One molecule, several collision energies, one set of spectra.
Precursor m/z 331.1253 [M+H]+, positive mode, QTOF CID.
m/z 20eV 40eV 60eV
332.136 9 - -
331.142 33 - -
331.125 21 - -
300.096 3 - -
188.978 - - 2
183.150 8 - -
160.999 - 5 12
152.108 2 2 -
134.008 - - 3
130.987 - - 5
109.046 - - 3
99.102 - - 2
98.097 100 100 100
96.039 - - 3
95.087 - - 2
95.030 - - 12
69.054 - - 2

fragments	98.097 C6H12N+
formula	C15H23ClN2O2S
smiles	CCN(C1CCCNCC1)S(=O)(=O)c1ccc(C)cc1Cl
